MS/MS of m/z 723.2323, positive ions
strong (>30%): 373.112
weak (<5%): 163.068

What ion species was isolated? [2M+Na]+
What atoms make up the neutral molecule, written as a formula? C16H19FN4O2S
MS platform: Bruker timsTOF Pro 2
Collision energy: 20 eV
Collision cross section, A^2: 246.7
